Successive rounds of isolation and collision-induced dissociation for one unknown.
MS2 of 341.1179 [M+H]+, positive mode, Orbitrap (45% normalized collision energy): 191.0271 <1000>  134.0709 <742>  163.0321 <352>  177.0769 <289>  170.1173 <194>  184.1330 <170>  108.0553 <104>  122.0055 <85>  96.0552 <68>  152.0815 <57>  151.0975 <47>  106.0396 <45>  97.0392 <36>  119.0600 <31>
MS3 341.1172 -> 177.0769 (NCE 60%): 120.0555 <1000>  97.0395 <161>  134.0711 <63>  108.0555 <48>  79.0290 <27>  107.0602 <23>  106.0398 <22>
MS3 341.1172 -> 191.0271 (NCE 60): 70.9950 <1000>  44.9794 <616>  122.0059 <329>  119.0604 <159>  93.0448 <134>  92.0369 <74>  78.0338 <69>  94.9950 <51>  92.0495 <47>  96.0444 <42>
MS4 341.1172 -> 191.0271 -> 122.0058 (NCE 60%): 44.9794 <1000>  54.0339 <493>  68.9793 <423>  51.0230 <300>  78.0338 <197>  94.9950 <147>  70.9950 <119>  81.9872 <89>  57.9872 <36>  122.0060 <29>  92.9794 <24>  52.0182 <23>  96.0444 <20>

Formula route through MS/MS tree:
C16H17N6OS+ -(C8H8N2S)-> C8H9N4O+
C16H17N6OS+ -(C7H10N4)-> C9H7N2OS+
1. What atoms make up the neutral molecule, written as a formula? C16H16N6OS
2. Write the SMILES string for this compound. Cc1nc(-n2cccc2)sc1C(=O)N1CC(Nc2ncccn2)C1
